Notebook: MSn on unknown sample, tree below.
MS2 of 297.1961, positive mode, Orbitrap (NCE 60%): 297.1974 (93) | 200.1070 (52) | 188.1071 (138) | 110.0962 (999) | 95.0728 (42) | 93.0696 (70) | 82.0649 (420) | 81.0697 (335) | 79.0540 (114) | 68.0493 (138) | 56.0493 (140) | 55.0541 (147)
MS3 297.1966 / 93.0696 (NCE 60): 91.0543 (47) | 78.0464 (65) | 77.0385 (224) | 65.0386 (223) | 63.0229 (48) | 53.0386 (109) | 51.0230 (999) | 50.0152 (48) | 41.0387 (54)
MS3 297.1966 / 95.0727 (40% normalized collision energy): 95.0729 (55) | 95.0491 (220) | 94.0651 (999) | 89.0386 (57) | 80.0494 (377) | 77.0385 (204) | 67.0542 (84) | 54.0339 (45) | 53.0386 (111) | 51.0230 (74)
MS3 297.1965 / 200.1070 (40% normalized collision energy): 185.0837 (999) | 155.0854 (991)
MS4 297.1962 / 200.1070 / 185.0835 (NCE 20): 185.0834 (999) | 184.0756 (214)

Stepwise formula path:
C19H25N2O+, minus C12H16N2O gives C7H9+
C19H25N2O+, minus C13H16NO gives C6H9N+
C19H25N2O+, minus C6H11N gives C13H14NO+, minus CH3 gives C12H11NO+
{"adduct": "[M+H]+", "formula": "C19H24N2O", "class": "Isoquinolines and derivatives / Isoquinolones and derivatives", "smiles": "O=C1c2cccc3c2C(CCC3)CN1C1CN2CCC1CC2", "name": "Palonosetron"}
